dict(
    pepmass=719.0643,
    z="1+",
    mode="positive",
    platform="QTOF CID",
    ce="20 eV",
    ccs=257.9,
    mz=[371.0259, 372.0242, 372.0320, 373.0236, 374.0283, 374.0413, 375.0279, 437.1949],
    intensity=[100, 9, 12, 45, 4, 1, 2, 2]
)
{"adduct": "[2M+Na]+", "formula": "C13H17ClN2O3S2", "rdbe": "6"}
